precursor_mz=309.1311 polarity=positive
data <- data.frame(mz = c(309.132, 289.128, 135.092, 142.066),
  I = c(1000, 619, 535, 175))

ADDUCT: [M+H-CH3OH]+
NEUTRAL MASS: 340.1511
FORMULA: C16H19F3N4O
NEUTRAL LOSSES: FH (hydrogen fluoride) to 289.128
SMILES: COC1(c2nccn2C)CCN(c2ccc(C(F)(F)F)cn2)CC1
INSTRUMENT: Bruker timsTOF Pro 2
COLLISION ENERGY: 20 eV
CCS: 163.1
